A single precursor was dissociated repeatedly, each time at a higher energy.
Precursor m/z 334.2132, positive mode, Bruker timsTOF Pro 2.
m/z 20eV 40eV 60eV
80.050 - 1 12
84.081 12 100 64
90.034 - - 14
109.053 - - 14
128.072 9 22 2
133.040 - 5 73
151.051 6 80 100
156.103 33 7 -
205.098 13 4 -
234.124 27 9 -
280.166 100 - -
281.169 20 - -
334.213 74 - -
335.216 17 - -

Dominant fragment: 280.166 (C14H22N3O3+) at low energy, 151.051 (C7H7N2O2+) at high energy.
Which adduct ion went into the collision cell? [M+H]+
Assigned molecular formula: C18H27N3O3
Compound: N-{[2-(cyclopropylmethoxy)pyridin-4-yl]methyl}-4-ethoxypiperidine-1-carboxamide
Identify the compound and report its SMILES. CCOC1CCN(C(=O)NCc2ccnc(OCC3CC3)c2)CC1
